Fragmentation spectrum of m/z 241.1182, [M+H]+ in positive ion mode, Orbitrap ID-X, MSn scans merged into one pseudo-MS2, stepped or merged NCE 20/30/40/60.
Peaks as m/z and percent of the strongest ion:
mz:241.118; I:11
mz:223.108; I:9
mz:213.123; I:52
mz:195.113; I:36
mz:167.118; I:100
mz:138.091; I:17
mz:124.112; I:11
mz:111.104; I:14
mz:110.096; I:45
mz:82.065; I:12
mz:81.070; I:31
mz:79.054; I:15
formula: C11H16N2O4
smiles: CN1C(=O)N(CC(=O)O)C(=O)C12CCCCC2
